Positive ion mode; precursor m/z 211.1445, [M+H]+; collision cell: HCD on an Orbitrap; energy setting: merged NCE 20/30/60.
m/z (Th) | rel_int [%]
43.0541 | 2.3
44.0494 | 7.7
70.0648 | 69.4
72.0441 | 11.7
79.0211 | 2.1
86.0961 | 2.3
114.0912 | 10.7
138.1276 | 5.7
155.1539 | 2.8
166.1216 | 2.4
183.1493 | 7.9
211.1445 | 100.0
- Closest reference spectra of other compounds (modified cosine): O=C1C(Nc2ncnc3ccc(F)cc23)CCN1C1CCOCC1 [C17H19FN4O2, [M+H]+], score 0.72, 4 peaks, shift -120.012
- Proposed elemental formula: C11H18N2O2
- Write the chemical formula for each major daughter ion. 183.1493 C10H19N2O+, 138.1276 C9H16N+, 114.0912 C6H12NO+, 72.0441 C3H6NO+, 70.0648 C4H8N+, 44.0494 C2H6N+
- Rings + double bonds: 4
- What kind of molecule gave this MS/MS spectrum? Organic acids and derivatives > Carboxylic acids and derivatives > Amino acids, peptides, and analogues
- Biosynthetic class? Amino acids and Peptides > Small peptides
- Annotation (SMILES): C1CCC2C(=O)NC(CC(C)C)C(=O)N12
